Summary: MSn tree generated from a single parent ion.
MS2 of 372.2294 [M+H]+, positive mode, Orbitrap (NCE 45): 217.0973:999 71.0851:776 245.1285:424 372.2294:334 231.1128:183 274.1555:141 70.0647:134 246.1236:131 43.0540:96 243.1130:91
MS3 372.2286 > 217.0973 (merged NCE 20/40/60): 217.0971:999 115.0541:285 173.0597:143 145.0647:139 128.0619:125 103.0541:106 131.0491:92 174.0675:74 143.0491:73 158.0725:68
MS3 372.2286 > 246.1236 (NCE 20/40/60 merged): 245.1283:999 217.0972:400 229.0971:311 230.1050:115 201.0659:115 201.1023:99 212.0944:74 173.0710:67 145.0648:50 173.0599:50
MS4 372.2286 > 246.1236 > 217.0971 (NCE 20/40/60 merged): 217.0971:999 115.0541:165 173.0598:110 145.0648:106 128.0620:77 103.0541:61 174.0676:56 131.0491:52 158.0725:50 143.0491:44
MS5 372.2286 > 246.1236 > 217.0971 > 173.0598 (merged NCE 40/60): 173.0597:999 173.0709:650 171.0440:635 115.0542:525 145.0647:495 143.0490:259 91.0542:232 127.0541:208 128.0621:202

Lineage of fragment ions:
C21H30N3O3+ -(C9H17NO)-> C12H13N2O2+
C21H30N3O3+ -(C8H14O)-> C13H16N3O2+ -(CH3N)-> C12H13N2O2+ -(CH4N2)-> C11H9O2+
Formula: C21H29N3O3
Smiles: CCC(CC)C(=O)N1CCCn2nc(-c3ccc(OC)c(OC)c3)cc2C1
Name: 1-[2-(3,4-DIMETHOXYPHENYL)-4H,5H,6H,7H,8H-PYRAZOLO[1,5-A][1,4]DIAZEPIN-5-YL]-2-ETHYLBUTAN-1-ONE
